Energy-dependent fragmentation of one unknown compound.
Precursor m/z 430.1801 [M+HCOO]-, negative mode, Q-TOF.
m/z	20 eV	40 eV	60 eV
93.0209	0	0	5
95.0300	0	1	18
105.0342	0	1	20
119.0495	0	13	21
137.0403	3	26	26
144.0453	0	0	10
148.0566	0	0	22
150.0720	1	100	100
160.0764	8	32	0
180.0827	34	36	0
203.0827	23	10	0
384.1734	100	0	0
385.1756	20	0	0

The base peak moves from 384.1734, C21H23FN3O3-, at the lowest energy to 150.0720, C9H9FN-, at the highest.
Best-fit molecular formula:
C21H24FN3O3
Compound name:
N-{[2-(cyclopropylmethoxy)pyridin-4-yl]methyl}-2-(4-fluorophenyl)morpholine-4-carboxamide
What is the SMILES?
O=C(NCc1ccnc(OCC2CC2)c1)N1CCOC(c2ccc(F)cc2)C1
